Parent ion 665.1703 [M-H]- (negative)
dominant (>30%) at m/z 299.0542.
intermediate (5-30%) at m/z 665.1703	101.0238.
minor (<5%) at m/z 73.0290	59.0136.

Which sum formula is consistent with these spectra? C30H34O17
Fragment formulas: 299.0542 C16H11O6-, 101.0238 C4H5O3-, 73.0290 C3H5O2-, 59.0136 C2H3O2-
Which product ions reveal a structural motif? 59.0136 = acetate or sugar cross-ring ion
Unsaturation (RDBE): 14
Q: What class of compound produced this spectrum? Flavonoids / Flavonoid glycosides
Biosynthetic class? Shikimates and Phenylpropanoids / Flavonoids
Enter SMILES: COc1ccc(-c2cc(=O)c3c(O)cc(OC4OC(CO)C(O)C(O)C4OC4OC(COC(C)=O)C(O)C(O)C4O)c(O)c3o2)cc1
Structure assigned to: 7-[2-O-(6-O-Acetyl-beta-D-allopyranosyl)-beta-D-glucopyranosyloxy]-5,8-dihydroxy-4'-methoxyflavone
What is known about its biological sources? Stachys recta, Stachys palaestina, Stachys germanica, among others
Instrument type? Orbitrap ID-X
Collision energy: 20% (normalized)
